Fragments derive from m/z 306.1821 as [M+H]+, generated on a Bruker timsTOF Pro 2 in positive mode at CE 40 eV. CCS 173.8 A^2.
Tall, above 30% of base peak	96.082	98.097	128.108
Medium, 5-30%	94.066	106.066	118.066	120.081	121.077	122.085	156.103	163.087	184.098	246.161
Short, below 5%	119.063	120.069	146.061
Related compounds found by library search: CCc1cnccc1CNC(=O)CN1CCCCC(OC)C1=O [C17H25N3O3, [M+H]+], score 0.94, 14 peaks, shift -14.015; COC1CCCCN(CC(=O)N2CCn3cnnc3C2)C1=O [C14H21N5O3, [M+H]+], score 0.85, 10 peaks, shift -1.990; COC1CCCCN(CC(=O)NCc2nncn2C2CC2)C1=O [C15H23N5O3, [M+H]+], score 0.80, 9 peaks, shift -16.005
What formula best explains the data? C16H23N3O3
Detected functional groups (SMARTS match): amide, lactam, methoxy, pyridine
Please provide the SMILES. COC1CCCCN(CC(=O)NCc2ccncc2C)C1=O
